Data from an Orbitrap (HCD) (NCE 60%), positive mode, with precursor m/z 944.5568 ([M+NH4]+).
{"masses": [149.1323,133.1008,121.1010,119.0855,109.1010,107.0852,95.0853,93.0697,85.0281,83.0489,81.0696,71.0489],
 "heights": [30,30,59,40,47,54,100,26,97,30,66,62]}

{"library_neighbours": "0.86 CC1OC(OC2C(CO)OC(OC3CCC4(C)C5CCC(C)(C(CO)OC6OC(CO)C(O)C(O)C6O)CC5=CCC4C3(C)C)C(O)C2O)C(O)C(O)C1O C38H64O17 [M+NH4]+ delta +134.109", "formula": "C48H78O17", "fragments": "85.0281 C4H5O2+; 81.0696 C6H9+; 71.0489 C4H7O+", "class": "Lipids and lipid-like molecules > Prenol lipids > Terpene glycosides", "smiles": "CC1OC(OC2C(OC3C(OC4CCC5(C)C(CCC6(C)C5CC=C5C7CC(C)(C)CC(O)C7(C)CCC56C)C4(C)C)OC(C(=O)O)C(O)C3O)OC(CO)C(O)C2O)C(O)C(O)C1O"}
